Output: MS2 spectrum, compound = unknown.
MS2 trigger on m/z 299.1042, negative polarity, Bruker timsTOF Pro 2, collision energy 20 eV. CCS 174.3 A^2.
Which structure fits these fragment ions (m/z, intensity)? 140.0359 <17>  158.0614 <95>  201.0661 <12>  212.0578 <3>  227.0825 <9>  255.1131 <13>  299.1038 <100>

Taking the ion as [M-H]-, the neutral mass is 299.1042 + 1.0073 = 300.1115 Da.
There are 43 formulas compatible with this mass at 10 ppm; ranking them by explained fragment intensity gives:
C9H16N8O2S -0.7 ppm, 100%
C16H16N2O4 +1.6 ppm, 100%
C9H13FN8O3 +6.7 ppm, 100%
C9H21FN4O2S2 +8.3 ppm, 100%
C10H17N6O3P +5.0 ppm, 98%
Candidate C16H16N2O4 preferred (+1.6 ppm, RDBE 10); candidates such as C9H16N8O2S achieve the same coverage only with more heteroatom kinds.
Fragment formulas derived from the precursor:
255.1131 C15H15N2O2-, loss of carbon dioxide (CO2)
227.0825 C13H11N2O2-, loss of C3H4O2
201.0661 C11H9N2O2-, loss of C5H6O2
158.0614 C10H8NO-, loss of C6H7NO3
140.0359 C6H6NO3-, loss of C10H9NO
Fragment-to-structure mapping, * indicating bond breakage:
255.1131 *C1CC(NC(=O)c2[nH]c(=O)c3ccccc3c2C)C1
201.0661 *NC(=O)c1[nH]c(=O)c2ccccc2c1C
158.0614 *c1[nH]c(=O)c2ccccc2c1C
140.0359 *C(=O)NC1CC(C(=O)O)C1
Identified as c1(C(=O)NC2CC(C(=O)O)C2)[nH]c(=O)c2ccccc2c1C (molecular formula C16H16N2O4).
